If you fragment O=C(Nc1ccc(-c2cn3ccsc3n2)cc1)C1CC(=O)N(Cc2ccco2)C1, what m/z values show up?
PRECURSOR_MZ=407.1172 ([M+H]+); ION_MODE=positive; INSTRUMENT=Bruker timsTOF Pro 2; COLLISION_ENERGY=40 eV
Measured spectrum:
STRONG, >30%:
81.033 [C5H5O+]	310.064 [C16H12N3O2S+]
MEDIUM, 5-30%:
216.059 [C11H10N3S+]	228.059 [C12H10N3S+]	270.070 [C14H12N3OS+]	282.070 [C15H12N3OS+]	296.048 [C15H10N3O2S+]	298.063	339.090 [C17H15N4O2S+]
WEAK, <5%:
215.051	242.038 [C12H8N3OS+]	312.063
CCS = 201.9
